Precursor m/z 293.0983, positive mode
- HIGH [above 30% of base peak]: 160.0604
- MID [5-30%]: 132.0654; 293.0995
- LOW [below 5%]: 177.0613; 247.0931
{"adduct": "[M+H]+", "neutral_mass": "292.0907", "formula": "C10H16N2O8", "fragments": "160.0604 C6H10NO4+, 132.0654 C5H10NO3+", "class": "Organic acids and derivatives > Carboxylic acids and derivatives > Tetracarboxylic acids and derivatives", "np_class": "Amino acids and Peptides > Small peptides", "smiles": "O=C(O)CN(CCN(CC(=O)O)CC(=O)O)CC(=O)O", "name": "EDTA", "reported_from": "Perilla frutescens, Microcystis aeruginosa", "instrument": "Orbitrap ID-X", "collision_energy": "NCE 15"}
